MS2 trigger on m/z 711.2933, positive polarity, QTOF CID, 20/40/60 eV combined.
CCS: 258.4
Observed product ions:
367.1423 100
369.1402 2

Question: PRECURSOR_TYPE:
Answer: [2M+Na]+
Question: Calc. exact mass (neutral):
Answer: 344.1518
Question: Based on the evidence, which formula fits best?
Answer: C14H24N4O4S
